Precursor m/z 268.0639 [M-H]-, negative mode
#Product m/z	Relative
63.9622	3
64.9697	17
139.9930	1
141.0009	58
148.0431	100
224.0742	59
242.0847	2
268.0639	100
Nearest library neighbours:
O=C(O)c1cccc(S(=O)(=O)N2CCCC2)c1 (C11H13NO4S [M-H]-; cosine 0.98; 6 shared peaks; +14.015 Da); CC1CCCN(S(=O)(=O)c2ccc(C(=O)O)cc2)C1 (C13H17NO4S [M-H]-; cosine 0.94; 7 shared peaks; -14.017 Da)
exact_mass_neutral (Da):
269.0722
What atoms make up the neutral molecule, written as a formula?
C12H15NO4S
Resolved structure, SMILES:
O=C(O)c1cccc(S(=O)(=O)N2CCCCC2)c1
Instrument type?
Orbitrap ID-X
CE:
NCE 20
